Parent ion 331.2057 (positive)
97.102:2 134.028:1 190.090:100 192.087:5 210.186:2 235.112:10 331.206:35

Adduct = [M+H]+
Neutral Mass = 330.1977
Candidate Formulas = C16H30N2O3S (+2.1 ppm), C21H27FO2 (-3.3 ppm), C11H28F2N6OS (-8.8 ppm), C16H27FN2O4 (+8.9 ppm); 22 CHNOPSFCl formulas within 10 ppm
Formula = C16H30N2O3S
Fragments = 235.112 C9H19N2O3S+; 190.090 C8H16NO2S+
Smiles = CCCCC(C(=O)NC1CCCC(C)C1)N1CCCS1(=O)=O
Instrument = Bruker timsTOF Pro 2
Collision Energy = 20 eV
Ccs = 182.2
